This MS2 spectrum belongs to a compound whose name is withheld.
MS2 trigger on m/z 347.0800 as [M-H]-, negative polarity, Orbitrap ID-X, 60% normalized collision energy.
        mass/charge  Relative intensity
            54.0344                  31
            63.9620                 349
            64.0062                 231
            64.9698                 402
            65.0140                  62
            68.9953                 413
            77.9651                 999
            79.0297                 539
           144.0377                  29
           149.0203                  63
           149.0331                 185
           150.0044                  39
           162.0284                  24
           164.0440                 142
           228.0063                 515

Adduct [M-H]- -> M = 347.0800 + 1.0073 = 348.0873 Da
formula_candidates=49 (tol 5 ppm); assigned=C13H15F3N4O2S; error=+1.4 ppm; rdbe=7
Peak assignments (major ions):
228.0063 C5H5F3N3O2S-, loss of C8H9N
149.0331 C5H4F3N2-, loss of C8H10N2O2S
79.0297 C4H3N2-, loss of C9H11F3N2O2S
77.9651 NO2S-, loss of C13H14F3N3
68.9953 CF3-, loss of C12H14N4O2S
64.9698 HO2S-, loss of C13H13F3N4
63.9620 O2S-, loss of C13H14F3N4
It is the C13H15F3N4O2S compound drawn as Cn1nc(C(F)(F)F)cc1S(=O)(=O)NCCCc1ccccn1.
